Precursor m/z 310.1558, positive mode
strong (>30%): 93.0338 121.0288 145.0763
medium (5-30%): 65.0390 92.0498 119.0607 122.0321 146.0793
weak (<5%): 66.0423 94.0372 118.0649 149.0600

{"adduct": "[M+H]+", "neutral_mass": "309.1477", "formula": "C18H19N3O2", "fragments": "145.0763 C9H9N2+, 121.0288 C7H5O2+, 93.0338 C6H5O+", "smiles": "CCOc1ccc(C(=O)NCCc2nc3ccccc3[nH]2)cc1", "instrument": "Bruker timsTOF Pro 2", "collision_energy": "60 eV", "ccs": "180.2"}
